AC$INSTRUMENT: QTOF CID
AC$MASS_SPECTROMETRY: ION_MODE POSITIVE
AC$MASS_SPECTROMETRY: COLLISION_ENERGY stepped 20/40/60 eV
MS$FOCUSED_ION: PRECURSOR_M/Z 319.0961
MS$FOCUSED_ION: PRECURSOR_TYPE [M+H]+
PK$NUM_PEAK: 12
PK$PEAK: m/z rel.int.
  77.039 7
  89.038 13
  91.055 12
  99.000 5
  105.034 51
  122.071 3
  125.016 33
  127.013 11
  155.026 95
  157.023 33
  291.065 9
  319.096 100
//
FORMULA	C15H15ClN4O2
SMILES	c1(=O)c2cnn(CC)c2ncn1Cc1cccc(OC)c1Cl
NAME	5-[(2-chloro-3-methoxyphenyl)methyl]-1-ethyl-1H,4H,5H-pyrazolo[3,4-d]pyrimidin-4-one
